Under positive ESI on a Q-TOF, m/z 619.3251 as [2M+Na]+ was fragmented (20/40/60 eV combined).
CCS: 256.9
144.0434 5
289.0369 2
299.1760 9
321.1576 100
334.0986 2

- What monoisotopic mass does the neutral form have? 298.1681
- Formula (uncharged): C18H22N2O2
- Determine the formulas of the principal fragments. 321.1576 C18H22N2NaO2+, 144.0434 C9H6NO+
- Inferred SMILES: O=C(NCC1CCOC2(CCC2)C1)c1cc2ccccn2c1
